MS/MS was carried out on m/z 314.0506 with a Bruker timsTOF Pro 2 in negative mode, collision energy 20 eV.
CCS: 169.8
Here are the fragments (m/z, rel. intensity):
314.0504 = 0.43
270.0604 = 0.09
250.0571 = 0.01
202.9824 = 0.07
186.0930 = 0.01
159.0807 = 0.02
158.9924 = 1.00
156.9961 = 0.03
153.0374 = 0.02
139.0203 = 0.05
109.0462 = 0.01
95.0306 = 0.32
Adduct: [M-H]-
Formula: C13H14FNO5S
Smiles: O=C(O)c1ccc(S(=O)(=O)N2CC(O)(C3CC3)C2)c(F)c1
